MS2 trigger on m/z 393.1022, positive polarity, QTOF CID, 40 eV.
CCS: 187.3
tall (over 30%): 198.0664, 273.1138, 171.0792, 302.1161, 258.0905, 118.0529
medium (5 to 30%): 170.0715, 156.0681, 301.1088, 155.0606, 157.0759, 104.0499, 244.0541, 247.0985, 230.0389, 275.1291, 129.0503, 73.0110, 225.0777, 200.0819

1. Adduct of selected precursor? [M+H]+
2. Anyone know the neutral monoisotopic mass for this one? 392.0943
3. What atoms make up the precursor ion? C20H17N4O3S+
4. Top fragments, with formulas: 301.1088 C18H13N4O+, 275.1291 C17H15N4+, 273.1138 C17H13N4+, 247.0985 C15H11N4+, 73.0110 C3H5S+
5. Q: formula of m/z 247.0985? C15H11N4+
6. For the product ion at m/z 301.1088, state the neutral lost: C2H4O2S
7. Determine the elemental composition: C20H16N4O3S
8. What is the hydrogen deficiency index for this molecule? 15
9. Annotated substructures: carboxylic acid, thioether, benzene ring, pyrimidine
10. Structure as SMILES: CC(SCC(=O)O)c1nc2ccccc2c2nc(=O)c(-c3ccccc3)nn12
